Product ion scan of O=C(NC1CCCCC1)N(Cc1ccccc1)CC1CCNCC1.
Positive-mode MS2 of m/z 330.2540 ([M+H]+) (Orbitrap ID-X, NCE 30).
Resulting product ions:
Major: 98.096 [C6H12N+]
Moderate: 91.054 [C7H7+] 205.170 [C13H21N2+] 231.150 [C14H19N2O+] 330.254 [C20H32N3O+]
